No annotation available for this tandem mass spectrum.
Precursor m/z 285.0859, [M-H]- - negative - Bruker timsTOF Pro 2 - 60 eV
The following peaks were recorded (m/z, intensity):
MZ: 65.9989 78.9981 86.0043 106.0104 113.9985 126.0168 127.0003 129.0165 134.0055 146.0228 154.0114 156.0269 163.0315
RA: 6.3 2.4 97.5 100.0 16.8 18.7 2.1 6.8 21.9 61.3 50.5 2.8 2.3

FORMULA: C13H13F3N2O2
GROUPS: amide, benzene ring, aryl fluoride
SMILES: C1(C)CC1C(=O)NCC(=O)Nc1ccc(F)c(F)c1F
NAME: 2-[(2-methylcyclopropyl)formamido]-N-(2,3,4-trifluorophenyl)acetamide
